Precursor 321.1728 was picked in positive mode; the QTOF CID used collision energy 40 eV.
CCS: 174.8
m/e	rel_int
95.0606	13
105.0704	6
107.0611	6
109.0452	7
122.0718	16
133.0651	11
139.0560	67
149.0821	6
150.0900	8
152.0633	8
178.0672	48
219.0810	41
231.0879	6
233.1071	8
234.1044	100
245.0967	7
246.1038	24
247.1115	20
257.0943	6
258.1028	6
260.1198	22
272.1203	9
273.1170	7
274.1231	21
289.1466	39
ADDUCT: [M+H]+
NEUTRAL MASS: 320.1649
PRECURSOR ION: C16H22FN4O2+
FRAGMENTS: 289.1466 C15H18FN4O+, 260.1198 C14H15FN3O+, 246.1038 C13H13FN3O+, 178.0672 C10H9FNO+, 139.0560 C8H8FO+
NEUTRAL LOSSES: CH4O (methanol) to 289.1466
DIAGNOSTIC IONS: 109.0452 = fluorobenzyl
FORMULA: C16H21FN4O2
RDBE: 8
GROUPS: methoxy; secondary amine; benzene ring; aryl fluoride
SMILES: COCc1nc2n(n1)CC(NCc1cccc(OC)c1F)CC2
